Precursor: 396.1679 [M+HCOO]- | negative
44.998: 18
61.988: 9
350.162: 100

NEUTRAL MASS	351.1695
FORMULA	C19H21N5O2
SMILES	CN(C)c1cncc(OC2CCN(C(=O)c3ccc4[nH]ccc4c3)C2)n1
INSTRUMENT	Orbitrap ID-X
COLLISION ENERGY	NCE 20
